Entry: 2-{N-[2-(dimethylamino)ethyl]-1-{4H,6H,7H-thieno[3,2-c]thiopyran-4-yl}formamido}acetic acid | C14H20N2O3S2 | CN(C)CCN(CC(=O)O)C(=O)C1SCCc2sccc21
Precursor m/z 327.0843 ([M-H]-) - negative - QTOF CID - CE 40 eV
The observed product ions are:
moz 120.004 | i 4; moz 121.011 | i 5; moz 145.098 | i 100; moz 149.006 | i 7
moz 152.984 | i 32; moz 179.970 | i 3; moz 180.979 | i 15; moz 249.106 | i 10
